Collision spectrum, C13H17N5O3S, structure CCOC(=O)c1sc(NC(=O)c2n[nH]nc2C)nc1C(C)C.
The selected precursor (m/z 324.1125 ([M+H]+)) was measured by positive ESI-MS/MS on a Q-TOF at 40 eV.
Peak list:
strong (>30%): 172.041 187.054 [C7H11N2O2S+] 199.054 [C8H11N2O2S+] 213.033 [C8H9N2O3S+]
medium (5-30%): 99.027 110.035 [C4H4N3O+] 132.012 154.044 180.024 194.074 196.091 197.039 [C8H9N2O2S+] 213.070 [C9H13N2O2S+] 215.086 [C9H15N2O2S+] 223.053 [C10H11N2O2S+] 240.081
CCS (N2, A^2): 176.8
